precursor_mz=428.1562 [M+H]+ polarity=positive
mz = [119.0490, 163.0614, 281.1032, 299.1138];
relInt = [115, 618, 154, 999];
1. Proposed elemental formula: C20H21N5O6
2. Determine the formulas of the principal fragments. 281.1032 C15H13N4O2+, 163.0614 C7H7N4O+, 119.0490 C8H7O+
3. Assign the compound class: Carboxylic acids and derivatives / Amino acids, peptides, and analogues
4. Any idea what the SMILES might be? N(C(=O)c1ccc(CCc2c[nH]c3[nH]c(N)nc(=O)c23)cc1)C(CCC(=O)O)C(=O)O
5. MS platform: Orbitrap ID-X
6. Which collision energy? NCE 30
